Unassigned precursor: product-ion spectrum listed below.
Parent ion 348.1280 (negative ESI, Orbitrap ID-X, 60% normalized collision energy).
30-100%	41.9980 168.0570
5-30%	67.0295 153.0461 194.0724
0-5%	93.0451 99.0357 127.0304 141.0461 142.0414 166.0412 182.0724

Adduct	[M-H]-
Formula	C16H17F2N5O2
Smiles	Cc1cc(C(=O)N2CCN(c3nc(C)c(F)c(=O)[nH]3)CC2)ncc1F
